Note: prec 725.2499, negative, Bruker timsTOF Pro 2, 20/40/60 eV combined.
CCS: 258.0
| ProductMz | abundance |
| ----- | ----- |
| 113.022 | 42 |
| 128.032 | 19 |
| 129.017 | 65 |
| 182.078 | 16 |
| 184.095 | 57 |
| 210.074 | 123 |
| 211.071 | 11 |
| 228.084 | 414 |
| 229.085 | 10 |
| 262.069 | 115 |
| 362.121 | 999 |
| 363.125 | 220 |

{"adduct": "[2M-H]-", "formula": "C19H19F2NO4", "groups": "carboxylic acid, amide, benzene ring, aryl fluoride", "smiles": "CC(CNC(=O)C(Oc1ccc(F)c(F)c1)c1ccccc1)CC(=O)O", "name": "4-[2-(3,4-difluorophenoxy)-2-phenylacetamido]-3-methylbutanoic acid"}
